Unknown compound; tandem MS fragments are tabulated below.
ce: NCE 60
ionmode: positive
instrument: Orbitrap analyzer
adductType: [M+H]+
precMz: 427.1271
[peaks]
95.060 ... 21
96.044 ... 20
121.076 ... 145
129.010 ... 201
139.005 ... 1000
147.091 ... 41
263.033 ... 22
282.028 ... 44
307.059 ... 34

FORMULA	C20H19ClN6O3
SMILES	Cn1c(=O)c(C(=O)N2CCN(c3ccccn3)CC2)nn(-c2ccc(Cl)cc2)c1=O
